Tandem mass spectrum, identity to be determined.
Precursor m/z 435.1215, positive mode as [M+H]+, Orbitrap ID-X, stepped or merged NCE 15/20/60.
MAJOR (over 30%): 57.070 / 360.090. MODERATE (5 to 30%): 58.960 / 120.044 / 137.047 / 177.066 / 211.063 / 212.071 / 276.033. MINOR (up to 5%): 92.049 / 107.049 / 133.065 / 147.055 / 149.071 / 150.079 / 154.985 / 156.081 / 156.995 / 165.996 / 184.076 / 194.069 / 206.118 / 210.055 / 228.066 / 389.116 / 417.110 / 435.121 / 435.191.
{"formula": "C20H22N2O7S", "smiles": "CC(C)(C)C(=O)Oc1ccc(S(=O)(=O)Nc2ccccc2C(=O)NCC(=O)O)cc1", "name": "Sivelestat"}
